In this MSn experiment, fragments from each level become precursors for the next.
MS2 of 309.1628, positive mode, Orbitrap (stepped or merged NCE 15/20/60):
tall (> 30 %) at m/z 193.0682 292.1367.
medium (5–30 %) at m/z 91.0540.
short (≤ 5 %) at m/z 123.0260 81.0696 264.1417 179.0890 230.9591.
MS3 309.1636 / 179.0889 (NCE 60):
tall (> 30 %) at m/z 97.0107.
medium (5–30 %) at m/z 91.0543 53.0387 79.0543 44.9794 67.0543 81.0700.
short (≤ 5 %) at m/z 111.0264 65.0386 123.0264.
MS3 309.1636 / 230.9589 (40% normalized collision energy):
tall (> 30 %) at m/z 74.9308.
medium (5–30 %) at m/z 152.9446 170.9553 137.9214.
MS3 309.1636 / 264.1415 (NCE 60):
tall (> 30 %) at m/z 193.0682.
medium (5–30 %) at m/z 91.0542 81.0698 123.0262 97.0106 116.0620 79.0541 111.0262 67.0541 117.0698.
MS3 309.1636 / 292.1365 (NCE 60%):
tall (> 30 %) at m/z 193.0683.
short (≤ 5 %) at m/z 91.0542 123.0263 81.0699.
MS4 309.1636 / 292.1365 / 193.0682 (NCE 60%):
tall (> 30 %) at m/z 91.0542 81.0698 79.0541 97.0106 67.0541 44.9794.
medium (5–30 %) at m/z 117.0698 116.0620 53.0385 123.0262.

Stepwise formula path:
C16H25N2O2S+, minus CH3NO gives C15H22NOS+
C16H25N2O2S+, minus H3N gives C16H22NO2S+, minus C5H9NO gives C11H13OS+
ADDUCT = [M+H]+
FORMULA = C16H24N2O2S
SMILES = c1(C(=O)N(CC(N)=O)C(C)C)csc(C2CCCCC2)c1
